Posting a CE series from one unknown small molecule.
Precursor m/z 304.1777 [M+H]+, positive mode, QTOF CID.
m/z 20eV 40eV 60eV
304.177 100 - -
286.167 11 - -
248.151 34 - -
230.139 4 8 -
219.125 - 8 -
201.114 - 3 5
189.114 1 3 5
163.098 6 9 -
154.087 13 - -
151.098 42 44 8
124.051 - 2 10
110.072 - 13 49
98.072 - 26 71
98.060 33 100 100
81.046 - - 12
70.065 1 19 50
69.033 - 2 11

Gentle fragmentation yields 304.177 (C15H22N5O2+) as the main ion, while stronger fragmentation makes 98.060 (C5H8NO+) the main ion.
1. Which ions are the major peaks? 286.167 C15H20N5O+; 248.151 C12H18N5O+; 154.087 C8H12NO2+; 151.098 C7H11N4+; 124.051 C5H6N3O+; 110.072 C5H8N3+; 98.072 C4H8N3+; 98.060 C5H8NO+
2. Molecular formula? C15H21N5O2
3. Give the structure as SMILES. CCC(=O)N1CCC(C(=O)Nc2cc(C)n(CCC#N)n2)C1
4. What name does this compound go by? N-[1-(2-cyanoethyl)-5-methyl-1H-pyrazol-3-yl]-1-propanoylpyrrolidine-3-carboxamide
